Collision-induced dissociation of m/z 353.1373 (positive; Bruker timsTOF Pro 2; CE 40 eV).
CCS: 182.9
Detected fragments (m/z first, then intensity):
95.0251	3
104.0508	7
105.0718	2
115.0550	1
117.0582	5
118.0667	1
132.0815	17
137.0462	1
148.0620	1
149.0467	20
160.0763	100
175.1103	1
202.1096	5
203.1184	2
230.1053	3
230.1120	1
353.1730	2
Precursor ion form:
[M+H]+
Formulas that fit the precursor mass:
C14H23ClF2N4S (+0.1 ppm), C14H22F6OS (+1.3 ppm), C17H16N6O3 (+4.6 ppm), C16H23F3O3S (-5.6 ppm), C9H23F2N4O6P (-6.5 ppm); 81 CHNOPSFCl formulas within 10 ppm
Formula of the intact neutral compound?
C17H16N6O3
Translate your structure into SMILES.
O=C(Cn1ncn2nccc2c1=O)NC1CC(=O)N(c2ccccc2)C1
